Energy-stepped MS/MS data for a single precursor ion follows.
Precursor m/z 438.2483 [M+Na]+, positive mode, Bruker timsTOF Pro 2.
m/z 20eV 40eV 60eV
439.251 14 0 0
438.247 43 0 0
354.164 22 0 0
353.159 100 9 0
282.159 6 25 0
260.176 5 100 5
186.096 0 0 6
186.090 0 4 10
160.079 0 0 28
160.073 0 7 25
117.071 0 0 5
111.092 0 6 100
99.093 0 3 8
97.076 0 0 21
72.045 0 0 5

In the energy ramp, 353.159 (C17H22N4NaO3+) starts as the base peak and 111.092 (C6H11N2+) ends as it.
Which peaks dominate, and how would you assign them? 353.159 C17H22N4NaO3+, 282.159 C15H21N3NaO+, 260.176 C15H22N3O+, 111.092 C6H11N2+, 97.076 C5H9N2+. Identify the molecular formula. C22H33N5O3. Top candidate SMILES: Cc1cccc(NC(=O)CN2CCN(CC(=O)NC(=O)NC3CCCC3)CC2)c1C. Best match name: 2-(4-{2-[(cyclopentylcarbamoyl)amino]-2-oxoethyl}piperazin-1-yl)-N-(2,3-dimethylphenyl)acetamide.
